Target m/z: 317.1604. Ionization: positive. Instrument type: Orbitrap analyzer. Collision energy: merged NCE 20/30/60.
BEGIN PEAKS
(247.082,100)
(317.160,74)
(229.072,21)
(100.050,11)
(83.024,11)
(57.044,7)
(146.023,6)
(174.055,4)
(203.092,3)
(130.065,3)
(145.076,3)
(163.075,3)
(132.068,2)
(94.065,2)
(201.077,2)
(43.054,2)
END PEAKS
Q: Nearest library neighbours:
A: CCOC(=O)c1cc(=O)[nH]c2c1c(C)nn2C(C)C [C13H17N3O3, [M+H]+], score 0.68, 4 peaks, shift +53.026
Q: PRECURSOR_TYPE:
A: [M+H]+
Q: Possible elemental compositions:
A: C14H22F2N4S (-0.6 ppm), C16H20N4O3 (-1.3 ppm), C15H24O7 (+2.9 ppm), C9H20N10OS (-3.5 ppm); 20 CHNOPSFCl formulas within 5 ppm
Q: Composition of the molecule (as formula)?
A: C16H20N4O3
Q: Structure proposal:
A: CCCCCOC(=O)c1ccc(Nc2nc(=O)[nH]nc2C)cc1
